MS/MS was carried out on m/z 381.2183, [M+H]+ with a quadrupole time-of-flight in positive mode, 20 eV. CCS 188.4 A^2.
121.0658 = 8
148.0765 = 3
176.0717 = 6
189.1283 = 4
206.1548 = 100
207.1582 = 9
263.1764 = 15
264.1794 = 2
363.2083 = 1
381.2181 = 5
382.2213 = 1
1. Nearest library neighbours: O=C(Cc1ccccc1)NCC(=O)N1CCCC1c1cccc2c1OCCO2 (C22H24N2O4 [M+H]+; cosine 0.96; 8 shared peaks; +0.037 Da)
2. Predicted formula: C23H28N2O3
3. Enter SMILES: COc1ccc(C2CCCCCN2C(=O)CNC(=O)Cc2ccccc2)cc1
4. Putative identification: N-{2-[2-(4-methoxyphenyl)azepan-1-yl]-2-oxoethyl}-2-phenylacetamide
